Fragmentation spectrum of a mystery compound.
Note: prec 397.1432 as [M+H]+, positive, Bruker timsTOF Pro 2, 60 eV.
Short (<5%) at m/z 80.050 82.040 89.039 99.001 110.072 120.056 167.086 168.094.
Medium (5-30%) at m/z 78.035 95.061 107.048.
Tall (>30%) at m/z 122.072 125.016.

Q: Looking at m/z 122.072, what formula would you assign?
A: C6H8N3+
Q: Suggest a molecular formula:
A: C21H21ClN4O2
Q: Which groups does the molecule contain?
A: amide; benzene ring; aryl chloride
Q: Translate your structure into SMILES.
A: O=C(Cc1cccc(OCc2ccc(Cl)cc2)c1)NC1(c2nnc[nH]2)CCC1
